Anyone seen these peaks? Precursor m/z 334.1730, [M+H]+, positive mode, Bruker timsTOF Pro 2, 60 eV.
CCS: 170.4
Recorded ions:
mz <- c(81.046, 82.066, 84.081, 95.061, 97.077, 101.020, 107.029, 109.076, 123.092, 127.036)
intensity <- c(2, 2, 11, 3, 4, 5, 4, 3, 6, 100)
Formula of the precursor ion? C18H22F2N3O+. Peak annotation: 127.036 C7H5F2+, 123.092 C7H11N2+, 84.081 C5H10N+. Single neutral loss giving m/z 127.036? C11H17N3O. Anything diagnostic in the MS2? 84.081 = tetrahydropyridinium (piperidine type). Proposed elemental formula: C18H21F2N3O. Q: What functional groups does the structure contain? amide; benzene ring; piperidine; pyrazole; aryl fluoride. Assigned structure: CCn1cc(C2CCN(C(=O)Cc3cc(F)ccc3F)CC2)cn1.
